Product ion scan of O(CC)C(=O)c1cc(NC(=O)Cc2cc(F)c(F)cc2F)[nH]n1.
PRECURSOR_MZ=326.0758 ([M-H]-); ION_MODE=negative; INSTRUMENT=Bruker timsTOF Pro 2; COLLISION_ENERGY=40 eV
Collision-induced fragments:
        mz  intensity        ion
    82.040         60    C3H4N3-
   105.014         61     C7H2F-
   108.020        478   C4H2N3O-
   125.021        165    C7H3F2-
   126.031        134  C4H4N3O2-
   145.027        845    C7H4F3-
   152.010        235  C5H2N3O3-
   154.061         53  C6H8N3O2-
   164.031         35
   168.026        999  C8H4F2NO-
   171.006        435   C8H2F3O-
   176.032         29
   180.041        367  C7H6N3O3-
   190.035         30
   204.027        175
   306.068         92 C14H10F2N3O3-
Ion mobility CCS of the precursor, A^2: 185.2
